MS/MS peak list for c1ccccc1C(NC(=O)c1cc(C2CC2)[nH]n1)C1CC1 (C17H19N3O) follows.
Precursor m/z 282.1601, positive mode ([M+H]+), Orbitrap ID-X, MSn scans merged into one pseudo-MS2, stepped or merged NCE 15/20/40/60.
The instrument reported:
+++ [> 30 %]:
131.085	91.054
++ [5–30 %]:
65.038	282.160	115.054	116.062	152.082
